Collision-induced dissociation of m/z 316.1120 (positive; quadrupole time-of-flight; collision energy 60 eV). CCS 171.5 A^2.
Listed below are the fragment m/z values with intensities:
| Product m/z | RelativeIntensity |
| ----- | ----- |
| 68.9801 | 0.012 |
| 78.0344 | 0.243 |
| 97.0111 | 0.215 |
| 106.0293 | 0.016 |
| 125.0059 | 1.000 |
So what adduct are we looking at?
[M+H]+
Formula:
C16H17N3O2S
Annotated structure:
Cc1ccsc1C(=O)NC1CCN(C(=O)c2ccccn2)C1
